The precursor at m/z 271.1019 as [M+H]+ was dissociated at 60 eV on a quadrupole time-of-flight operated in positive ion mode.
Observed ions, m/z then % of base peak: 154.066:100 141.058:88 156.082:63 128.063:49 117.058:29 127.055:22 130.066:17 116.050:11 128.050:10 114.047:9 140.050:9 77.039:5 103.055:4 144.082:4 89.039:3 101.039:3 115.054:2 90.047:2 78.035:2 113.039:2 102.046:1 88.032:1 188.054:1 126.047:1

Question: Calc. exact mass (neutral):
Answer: 270.0939
Question: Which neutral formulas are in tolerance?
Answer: C14H14N4S (+2.6 ppm), C13H16ClFN2O (+4.1 ppm), C11H20F2OS2 (+8.4 ppm), C10H20ClFN2OS (-8.4 ppm), C6H13ClF2N8 (+9.8 ppm); 26 CHNOPSFCl formulas within 10 ppm
Question: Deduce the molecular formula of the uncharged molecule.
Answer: C14H14N4S
Question: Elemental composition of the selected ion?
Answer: C14H15N4S+
Question: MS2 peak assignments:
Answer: 156.082 C11H10N+; 154.066 C11H8N+; 141.058 C10H7N+; 130.066 C9H8N+; 127.055 C10H7+
Question: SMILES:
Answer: Cc1cc(CSc2nncn2C)c2ncccc2c1
